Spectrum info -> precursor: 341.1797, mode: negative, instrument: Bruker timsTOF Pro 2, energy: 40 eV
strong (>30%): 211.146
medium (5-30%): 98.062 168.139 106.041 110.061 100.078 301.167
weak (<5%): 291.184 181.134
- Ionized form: [M-H]-
- Monoisotopic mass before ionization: 342.1867
- what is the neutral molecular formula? C16H24F2N4O2
- Any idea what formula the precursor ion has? C16H23F2N4O2-
- Precursor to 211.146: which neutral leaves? C5H4F2N2
- Anyone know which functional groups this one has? amide; piperidine; imidazole
- 2D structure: CC(C)(C)C(=O)N1CCCC(C(=O)NCc2nccn2C(F)F)C1
